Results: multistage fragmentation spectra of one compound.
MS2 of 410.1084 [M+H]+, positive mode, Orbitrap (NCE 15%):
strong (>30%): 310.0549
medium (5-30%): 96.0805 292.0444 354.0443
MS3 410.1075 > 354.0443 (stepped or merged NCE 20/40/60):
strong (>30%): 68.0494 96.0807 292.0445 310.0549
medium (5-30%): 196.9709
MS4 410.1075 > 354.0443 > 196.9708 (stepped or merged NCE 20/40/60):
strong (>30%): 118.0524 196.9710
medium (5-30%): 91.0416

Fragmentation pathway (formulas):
C18H25BrN3O3+ -(C4H8)-> C14H17BrN3O3+ -(C7H11NO3)-> C7H6BrN2+
1. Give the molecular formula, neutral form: C18H24BrN3O3
2. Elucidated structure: CC(C)(C)OC(=O)N1C2CCC(C2)C1C(=O)Nc1ccc(Br)cc1N
